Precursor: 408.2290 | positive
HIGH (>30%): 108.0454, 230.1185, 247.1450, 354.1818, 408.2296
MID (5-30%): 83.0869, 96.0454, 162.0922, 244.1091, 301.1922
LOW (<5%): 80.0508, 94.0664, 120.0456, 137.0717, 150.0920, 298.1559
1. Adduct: [M+H]+
2. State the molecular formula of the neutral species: C24H29N3O3
3. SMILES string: O=C(NCc1ccc(OCC2CC2)nc1)c1cccc(NC(=O)C2CCCCC2)c1
4. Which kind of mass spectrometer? Bruker timsTOF Pro 2
5. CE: 20/40/60 eV combined
6. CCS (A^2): 205.7
